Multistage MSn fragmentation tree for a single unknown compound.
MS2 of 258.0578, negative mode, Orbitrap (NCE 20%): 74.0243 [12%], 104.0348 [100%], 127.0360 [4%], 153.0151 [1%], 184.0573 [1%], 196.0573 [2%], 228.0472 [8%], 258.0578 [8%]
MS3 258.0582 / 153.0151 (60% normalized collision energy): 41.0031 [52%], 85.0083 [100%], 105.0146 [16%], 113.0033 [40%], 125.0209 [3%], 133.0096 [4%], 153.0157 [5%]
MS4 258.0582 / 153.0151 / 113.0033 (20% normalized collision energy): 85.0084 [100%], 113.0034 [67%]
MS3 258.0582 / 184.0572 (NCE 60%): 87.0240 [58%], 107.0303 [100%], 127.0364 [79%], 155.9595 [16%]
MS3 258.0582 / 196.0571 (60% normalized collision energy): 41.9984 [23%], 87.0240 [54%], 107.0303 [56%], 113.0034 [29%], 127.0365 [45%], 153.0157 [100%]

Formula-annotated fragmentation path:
C11H10F2NO4-, minus C2H2O3 gives C9H8F2NO-
C11H10F2NO4-, minus CH2O3 gives C10H8F2NO-
{"adduct": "[M-H]-", "formula": "C11H11F2NO4", "smiles": "O=C(Cc1ccc(F)c(F)c1)NC(CO)C(=O)O"}
